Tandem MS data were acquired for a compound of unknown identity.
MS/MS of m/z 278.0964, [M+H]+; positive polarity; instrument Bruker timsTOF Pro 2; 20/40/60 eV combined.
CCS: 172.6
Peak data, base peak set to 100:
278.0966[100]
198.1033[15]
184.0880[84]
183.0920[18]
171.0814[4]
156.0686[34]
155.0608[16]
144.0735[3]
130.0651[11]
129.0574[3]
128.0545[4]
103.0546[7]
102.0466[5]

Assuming [M+H]+, what neutral mass results? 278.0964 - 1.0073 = 277.0891 Da.
31 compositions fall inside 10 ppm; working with C13H15N3O2S (+2.3 ppm; RDBE 8).
Candidate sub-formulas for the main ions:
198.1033 C12H12N3+, loss of CH4O2S
184.0880 C11H10N3+, loss of C2H6O2S
183.0920 C12H11N2+, loss of CH5NO2S
156.0686 C10H8N2+, loss of C3H8NO2S
155.0608 C10H7N2+, loss of C3H9NO2S
Our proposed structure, c1cc(-c2cncnc2)ccc1C(C)NS(C)(=O)=O, matches the formula C13H15N3O2S.
